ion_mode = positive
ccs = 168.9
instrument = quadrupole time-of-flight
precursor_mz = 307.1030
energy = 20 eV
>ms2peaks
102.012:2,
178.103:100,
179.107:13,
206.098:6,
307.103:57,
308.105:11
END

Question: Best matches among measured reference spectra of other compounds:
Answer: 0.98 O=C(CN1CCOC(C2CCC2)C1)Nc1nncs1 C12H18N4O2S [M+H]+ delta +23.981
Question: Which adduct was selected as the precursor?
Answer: [M+H]+
Question: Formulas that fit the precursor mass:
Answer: C13H22O4S2 (-0.7 ppm), C14H15FN4OS (+2.2 ppm), C7H20Cl2N6O3 (-5.5 ppm); 51 CHNOPSFCl formulas within 10 ppm
Question: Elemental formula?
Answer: C14H15FN4OS
Question: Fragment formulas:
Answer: 206.098 C12H13FNO+; 178.103 C11H13FN+
Question: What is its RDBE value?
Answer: 9
Question: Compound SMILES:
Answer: CC1c2ccc(F)cc2CCN1CC(=O)Nc1nncs1
